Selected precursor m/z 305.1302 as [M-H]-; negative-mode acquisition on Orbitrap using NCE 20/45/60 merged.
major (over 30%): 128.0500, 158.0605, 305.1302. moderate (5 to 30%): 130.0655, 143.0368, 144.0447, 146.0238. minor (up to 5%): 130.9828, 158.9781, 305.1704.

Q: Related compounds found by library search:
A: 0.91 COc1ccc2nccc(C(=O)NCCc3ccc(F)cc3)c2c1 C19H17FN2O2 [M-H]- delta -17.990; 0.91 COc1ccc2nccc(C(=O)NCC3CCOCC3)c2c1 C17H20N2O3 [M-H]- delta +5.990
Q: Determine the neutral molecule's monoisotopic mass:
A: 306.1368
Q: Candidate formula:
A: C19H18N2O2
Q: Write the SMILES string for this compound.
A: CCc1ccccc1NC(=O)c1ccnc2ccc(OC)cc12
